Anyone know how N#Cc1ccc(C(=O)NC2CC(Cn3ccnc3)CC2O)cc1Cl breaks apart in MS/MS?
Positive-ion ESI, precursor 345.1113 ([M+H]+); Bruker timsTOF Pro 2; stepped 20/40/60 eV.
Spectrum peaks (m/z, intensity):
Dominant, over 30%:
163.992 [C8H3ClNO+]; 345.113 [C17H18ClN4O2+]
Intermediate, 5 to 30%:
69.045 [C3H5N2+]; 77.039 [C6H5+]; 79.055 [C6H7+]; 97.065 [C6H9O+]; 100.019 [C7H2N+]; 135.995 [C7H3ClN+]; 181.017 [C8H6ClN2O+]; 277.075 [C14H14ClN2O2+]
Minor, up to 5%:
259.064 [C14H12ClN2O+]
Ion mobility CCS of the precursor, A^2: 191.7
